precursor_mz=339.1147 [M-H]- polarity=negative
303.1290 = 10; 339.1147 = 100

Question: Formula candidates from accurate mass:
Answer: C11H19ClF2N6O2 (-1.9 ppm), C22H16N2O2 (+2.3 ppm), C12H14F2N8O2 (+3.5 ppm); 37 CHNOPSFCl formulas within 5 ppm
Question: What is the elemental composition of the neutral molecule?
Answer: C22H16N2O2
Question: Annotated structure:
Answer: O=C(O)c1ccc(-c2nc(-c3ccccc3)c(-c3ccccc3)[nH]2)cc1
Question: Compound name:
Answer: 4-(4,5-Diphenyl-1H-imidazol-2-yl)benzoic Acid
Question: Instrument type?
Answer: Orbitrap ID-X
Question: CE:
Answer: NCE 20
